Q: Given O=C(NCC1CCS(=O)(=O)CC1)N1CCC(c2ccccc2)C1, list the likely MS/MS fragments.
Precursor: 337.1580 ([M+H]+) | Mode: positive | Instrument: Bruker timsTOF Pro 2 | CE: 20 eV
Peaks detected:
105.0345 7
131.0864 41 C10H11+
146.0972 3 C10H12N+
148.1129 10 C10H14N+
174.0920 100 C11H12NO+
337.1588 71 C17H25N2O3S+
